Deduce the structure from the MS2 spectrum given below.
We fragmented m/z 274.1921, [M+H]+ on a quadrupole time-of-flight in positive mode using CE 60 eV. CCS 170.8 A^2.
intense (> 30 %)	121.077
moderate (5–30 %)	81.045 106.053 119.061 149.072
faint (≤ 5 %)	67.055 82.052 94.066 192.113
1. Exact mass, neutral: 273.1841
2. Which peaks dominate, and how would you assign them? 121.077 C7H9N2+, 119.061 C7H7N2+, 106.053 C6H6N2+
3. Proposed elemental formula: C16H23N3O
4. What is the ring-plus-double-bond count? 7
5. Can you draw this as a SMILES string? O=C(NC1CCC12CCCC2)C1CCn2ccnc2C1
